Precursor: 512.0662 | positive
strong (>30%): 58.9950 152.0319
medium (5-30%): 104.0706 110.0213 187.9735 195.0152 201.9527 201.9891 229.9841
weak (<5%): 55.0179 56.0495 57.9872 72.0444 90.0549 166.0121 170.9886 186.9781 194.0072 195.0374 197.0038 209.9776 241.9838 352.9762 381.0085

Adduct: [M+H]+. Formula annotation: C19H18ClF4N3O5S. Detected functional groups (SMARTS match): ester; amide; methoxy; thioether; benzene ring; pyrimidine; trifluoromethyl. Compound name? Tiafenacil. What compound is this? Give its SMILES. COC(=O)CCNC(=O)C(C)Sc1cc(-n2c(=O)cc(C(F)(F)F)n(C)c2=O)c(F)cc1Cl. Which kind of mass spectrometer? Orbitrap ID-X. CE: NCE 60.
